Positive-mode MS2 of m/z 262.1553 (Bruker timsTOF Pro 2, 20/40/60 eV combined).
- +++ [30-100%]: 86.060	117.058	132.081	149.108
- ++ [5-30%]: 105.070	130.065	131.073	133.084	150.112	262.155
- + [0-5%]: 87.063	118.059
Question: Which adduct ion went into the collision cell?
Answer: [M+H]+
Question: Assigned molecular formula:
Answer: C14H19N3O2
Question: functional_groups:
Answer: amide; secondary amine; benzene ring; morpholine
Question: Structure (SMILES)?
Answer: O=C(NCc1ccc2c(c1)CNC2)C1COCCN1
